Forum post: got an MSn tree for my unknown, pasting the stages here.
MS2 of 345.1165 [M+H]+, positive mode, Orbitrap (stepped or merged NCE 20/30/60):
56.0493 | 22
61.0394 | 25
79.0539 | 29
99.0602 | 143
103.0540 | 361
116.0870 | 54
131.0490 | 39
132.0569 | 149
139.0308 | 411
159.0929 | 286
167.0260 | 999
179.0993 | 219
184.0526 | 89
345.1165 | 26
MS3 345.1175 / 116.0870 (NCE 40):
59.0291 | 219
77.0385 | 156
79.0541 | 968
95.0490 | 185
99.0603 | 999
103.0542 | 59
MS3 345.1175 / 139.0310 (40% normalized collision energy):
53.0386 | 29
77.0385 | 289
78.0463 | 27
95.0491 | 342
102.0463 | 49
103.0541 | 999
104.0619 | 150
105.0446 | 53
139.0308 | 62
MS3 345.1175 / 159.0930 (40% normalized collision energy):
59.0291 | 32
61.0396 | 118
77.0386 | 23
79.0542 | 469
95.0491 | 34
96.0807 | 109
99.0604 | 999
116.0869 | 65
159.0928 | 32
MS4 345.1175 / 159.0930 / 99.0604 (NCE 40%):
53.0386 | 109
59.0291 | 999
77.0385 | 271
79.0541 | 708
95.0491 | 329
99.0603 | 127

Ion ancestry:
C16H20ClF2N2O2+, minus C10H9ClFNO2 gives C6H11FN+
C16H20ClF2N2O2+, minus C8H12F2N2O2 gives C8H8Cl+
C16H20ClF2N2O2+, minus C9H8ClFO gives C7H12FN2O+, minus CH4N2O gives C6H8F+
Formula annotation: C16H19ClF2N2O2
Tentative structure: O=C(NC1CCC(F)(F)CC1)NC1CCOc2c(Cl)cccc21
